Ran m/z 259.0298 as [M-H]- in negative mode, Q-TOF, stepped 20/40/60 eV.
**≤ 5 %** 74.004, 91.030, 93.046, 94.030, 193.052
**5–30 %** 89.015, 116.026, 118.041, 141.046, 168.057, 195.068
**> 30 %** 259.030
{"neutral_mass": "260.0368", "precursor_ion": "C11H7N4O2S-", "fragments": "118.041 C6H4N3-; 116.026 C6H2N3-; 89.015 C5HN2-", "formula": "C11H8N4O2S", "rdbe": "10", "groups": "nitrile; sulfonamide; pyridine", "smiles": "N#Cc1ccnc(NS(=O)(=O)c2cccnc2)c1", "name": "N-(4-cyanopyridin-2-yl)pyridine-3-sulfonamide"}
